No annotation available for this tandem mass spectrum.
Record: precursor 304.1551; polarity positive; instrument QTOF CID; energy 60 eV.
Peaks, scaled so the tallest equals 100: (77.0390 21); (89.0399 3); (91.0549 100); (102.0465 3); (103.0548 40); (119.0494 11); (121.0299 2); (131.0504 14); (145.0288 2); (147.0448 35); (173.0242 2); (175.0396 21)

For [M+H]+ the neutral molecule weighs 304.1551 - 1.0073 = 303.1478.
Mass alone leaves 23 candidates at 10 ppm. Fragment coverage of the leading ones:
C10H21N7O2S +0.3 ppm, 80%
C17H21NO4 +2.5 ppm, 100%
C15H23F2NOS +3.2 ppm, 79%
C15H18FN5O -5.7 ppm, 90%
Best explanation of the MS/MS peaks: C17H21NO4 (+2.5 ppm, RDBE 8).
Key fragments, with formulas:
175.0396 C10H7O3+, loss of C7H15NO
147.0448 C9H7O2+, loss of C8H15NO2
103.0548 C8H7+, loss of C9H15NO4
91.0549 C7H7+, loss of C10H15NO4
77.0390 C6H5+, loss of C11H17NO4; phenyl
Fragmentation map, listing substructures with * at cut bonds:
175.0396 *Cc1c(C(=O)O)oc2ccccc12
147.0448 *C(=O)c1oc2ccccc2c1*
Record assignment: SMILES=C1COCC(N(CC)Cc2c(C(=O)O)oc3ccccc23)C1; formula=C17H21NO4
